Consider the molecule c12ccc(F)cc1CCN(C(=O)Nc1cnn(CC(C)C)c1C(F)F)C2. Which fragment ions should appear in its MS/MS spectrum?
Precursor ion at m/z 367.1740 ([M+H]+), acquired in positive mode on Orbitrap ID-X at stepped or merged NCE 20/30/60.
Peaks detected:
115.0541:28 = C9H7+
135.0603:90 = C9H8F+
137.0457:28
160.0556:55 = C10H7FN+
178.0663:70 = C10H9FNO+
193.1085:26 = C9H13N4O+
327.1616:50 = C18H20FN4O+
347.1673:100 = C18H21F2N4O+
